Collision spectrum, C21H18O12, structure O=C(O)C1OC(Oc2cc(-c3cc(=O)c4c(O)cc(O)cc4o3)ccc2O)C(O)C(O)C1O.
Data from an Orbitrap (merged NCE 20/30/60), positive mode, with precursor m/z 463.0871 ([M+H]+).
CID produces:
- Dominant, >30%: 287.0553 [C15H11O6+]
- Intermediate, 5-30%: 153.0183 [C7H5O4+], 463.0869 [C21H19O12+]
